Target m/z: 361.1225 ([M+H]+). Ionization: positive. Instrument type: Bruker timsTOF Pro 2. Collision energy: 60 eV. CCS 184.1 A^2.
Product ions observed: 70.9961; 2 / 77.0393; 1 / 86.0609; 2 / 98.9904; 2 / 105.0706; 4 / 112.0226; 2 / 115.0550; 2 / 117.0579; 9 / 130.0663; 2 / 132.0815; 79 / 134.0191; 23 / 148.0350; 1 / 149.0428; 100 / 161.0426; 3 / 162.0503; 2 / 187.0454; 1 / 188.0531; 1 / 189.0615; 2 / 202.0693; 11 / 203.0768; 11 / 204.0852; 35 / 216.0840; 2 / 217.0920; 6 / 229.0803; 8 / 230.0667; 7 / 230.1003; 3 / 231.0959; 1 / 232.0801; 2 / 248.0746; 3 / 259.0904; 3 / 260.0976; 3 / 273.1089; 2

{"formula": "C18H20N2O4S", "smiles": "Cc1ccc(-c2nc(C)c(C(=O)N3CCOC(C(=O)O)C3)s2)c(C)c1"}
